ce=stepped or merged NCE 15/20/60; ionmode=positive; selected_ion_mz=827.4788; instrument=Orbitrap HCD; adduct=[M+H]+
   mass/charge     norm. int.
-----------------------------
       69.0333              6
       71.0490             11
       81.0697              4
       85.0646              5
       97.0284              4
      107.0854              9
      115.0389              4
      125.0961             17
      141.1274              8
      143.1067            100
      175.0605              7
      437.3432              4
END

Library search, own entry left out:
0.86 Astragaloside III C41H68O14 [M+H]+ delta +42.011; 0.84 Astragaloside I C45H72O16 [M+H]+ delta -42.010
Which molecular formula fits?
C43H70O15
Assign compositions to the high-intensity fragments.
143.1067 C8H15O2+, 141.1274 C9H17O+, 125.0961 C8H13O+, 107.0854 C8H11+, 71.0490 C4H7O+
Can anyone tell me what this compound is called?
Isoastragaloside II
What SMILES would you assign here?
CC(=O)OC1C(O)COC(OC2CCC34CC35CCC3(C)C(C6(C)CCC(C(C)(C)O)O6)C(O)CC3(C)C5CC(OC3OC(CO)C(O)C(O)C3O)C4C2(C)C)C1O
Usual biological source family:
Fabaceae
